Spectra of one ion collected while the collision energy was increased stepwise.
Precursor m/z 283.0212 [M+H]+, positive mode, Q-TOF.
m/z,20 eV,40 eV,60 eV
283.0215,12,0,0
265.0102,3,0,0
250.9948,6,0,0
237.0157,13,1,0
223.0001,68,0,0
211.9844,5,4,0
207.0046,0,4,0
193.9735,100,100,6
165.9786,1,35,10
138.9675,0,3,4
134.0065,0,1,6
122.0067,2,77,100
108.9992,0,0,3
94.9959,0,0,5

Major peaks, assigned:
237.0157 C10H9N2OS2+, 223.0001 C9H7N2OS2+, 193.9735 C8H4NOS2+, 165.9786 C7H4NS2+
Proposed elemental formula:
C11H10N2O3S2
Any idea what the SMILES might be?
COC(=O)CNC(=O)c1csc(-c2cccs2)n1
